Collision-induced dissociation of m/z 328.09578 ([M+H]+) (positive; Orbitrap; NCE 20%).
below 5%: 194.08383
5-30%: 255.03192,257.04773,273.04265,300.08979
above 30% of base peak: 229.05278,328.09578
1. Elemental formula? C16H14ClN5O
2. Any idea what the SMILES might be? CCNC(=O)c1nnn(-c2cccc(Cl)c2)c1-c1cccnc1
3. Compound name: 1-(3-CHLOROPHENYL)-N-ETHYL-5-(PYRIDIN-3-YL)-1H-1,2,3-TRIAZOLE-4-CARBOXAMIDE
